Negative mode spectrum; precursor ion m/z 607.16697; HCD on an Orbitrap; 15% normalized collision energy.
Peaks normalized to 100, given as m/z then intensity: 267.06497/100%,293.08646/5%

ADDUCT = [M+HCOO]-
NEUTRAL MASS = 562.1686
FORMULA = C27H30O13
NP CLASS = Shikimates and Phenylpropanoids; Isoflavonoids
SMILES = COc1ccc(-c2coc3cc(OC4OC(COC5OCC(O)(CO)C5O)C(O)C(O)C4O)ccc3c2=O)cc1
NAME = 4'-Methoxy-7-[6-O-D-apio-beta-D-furanosyl-beta-D-glucopyranosyloxy]isoflavone
REPORTED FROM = Glycosmis pentaphylla
